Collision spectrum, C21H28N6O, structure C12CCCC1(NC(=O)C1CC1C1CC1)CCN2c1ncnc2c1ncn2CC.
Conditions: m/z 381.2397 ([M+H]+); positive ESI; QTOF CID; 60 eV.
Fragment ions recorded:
Ion m/z: 77.0398 79.0553 81.0709 91.0552 93.0709 119.0359 121.0513 135.0545 136.0626 147.0672 148.0627 164.0939 176.0939 190.1090 199.0979 200.0943 214.1094 228.1252 256.1571 273.1833
Rel. Int.: 10 10 10 7 7 17 10 4 38 7 100 48 91 3 4 19 5 55 27 3
CCS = 199.1
